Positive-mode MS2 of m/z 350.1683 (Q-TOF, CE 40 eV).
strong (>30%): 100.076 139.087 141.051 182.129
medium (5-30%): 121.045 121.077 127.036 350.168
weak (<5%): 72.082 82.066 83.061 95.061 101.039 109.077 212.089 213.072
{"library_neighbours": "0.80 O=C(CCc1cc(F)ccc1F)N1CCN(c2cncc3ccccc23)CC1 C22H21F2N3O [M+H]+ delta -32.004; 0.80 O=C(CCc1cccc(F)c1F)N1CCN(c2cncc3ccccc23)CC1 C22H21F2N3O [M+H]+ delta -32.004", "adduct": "[M+H]+", "neutral_mass": "349.1602", "candidate_formulas": "C18H21F2N3O2 (+2.4 ppm), C17H23N3O5 (-7.9 ppm), C17H29Cl2NO2 (+10.0 ppm); 52 CHNOPSFCl formulas within 10 ppm", "formula": "C18H21F2N3O2", "precursor_ion": "C18H22F2N3O2+", "fragments": "182.129 C9H16N3O+, 141.051 C8H7F2+, 139.087 C7H11N2O+", "smiles": "Cc1cnn(CC2CN(C(=O)CCc3cc(F)ccc3F)CCO2)c1"}
